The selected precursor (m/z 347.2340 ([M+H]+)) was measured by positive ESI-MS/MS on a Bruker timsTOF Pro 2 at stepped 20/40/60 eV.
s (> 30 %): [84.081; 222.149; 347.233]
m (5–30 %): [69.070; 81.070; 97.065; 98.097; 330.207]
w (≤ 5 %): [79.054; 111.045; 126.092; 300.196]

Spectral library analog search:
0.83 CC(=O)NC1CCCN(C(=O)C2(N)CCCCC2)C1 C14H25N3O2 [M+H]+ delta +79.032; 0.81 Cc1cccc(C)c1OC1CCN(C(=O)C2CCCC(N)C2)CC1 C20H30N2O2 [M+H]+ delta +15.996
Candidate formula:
C20H30N2O3
For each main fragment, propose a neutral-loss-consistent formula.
330.207 C20H28NO3+, 222.149 C13H20NO2+, 98.097 C6H12N+, 84.081 C5H10N+, 69.070 C5H9+
What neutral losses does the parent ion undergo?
H3N (ammonia) to 330.207
Q: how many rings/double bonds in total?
7
Output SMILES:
CCOc1ccccc1OC1CCN(C(=O)C2(CN)CCCC2)CC1
